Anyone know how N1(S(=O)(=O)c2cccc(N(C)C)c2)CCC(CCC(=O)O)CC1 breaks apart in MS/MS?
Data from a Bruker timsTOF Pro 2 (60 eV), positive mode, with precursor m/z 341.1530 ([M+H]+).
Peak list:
106.066 100 C7H8N+
121.089 40 C8H11N+
120.081 29 C8H10N+
77.039 27 C6H5+
105.058 21 C7H7N+
79.055 15 C6H7+
104.050 14 C7H6N+
91.055 12 C7H7+
Ion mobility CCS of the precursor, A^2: 174.7
